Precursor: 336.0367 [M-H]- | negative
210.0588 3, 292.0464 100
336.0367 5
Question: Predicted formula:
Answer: C15H15NO4S2
Question: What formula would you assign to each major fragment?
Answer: 292.0464 C14H14NO2S2-
Question: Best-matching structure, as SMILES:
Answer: c1cccc(C2CCCN2S(=O)(=O)c2ccc(C(=O)O)s2)c1
Question: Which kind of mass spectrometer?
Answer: Orbitrap ID-X
Question: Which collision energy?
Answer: 20% (normalized)
